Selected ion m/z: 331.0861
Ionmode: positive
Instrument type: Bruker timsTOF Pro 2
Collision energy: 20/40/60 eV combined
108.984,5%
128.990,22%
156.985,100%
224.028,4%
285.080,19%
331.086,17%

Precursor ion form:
[M+H]+
Monoisotopic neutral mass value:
330.0783
Neutral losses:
CH2O2 (formic acid (or H2O + CO)) to 285.080
Formula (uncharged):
C14H16ClFN2O4
What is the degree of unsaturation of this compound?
7
Structural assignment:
C(=O)(O)CN(C)C1CN(C(=O)c2ccc(Cl)cc2F)CC1O
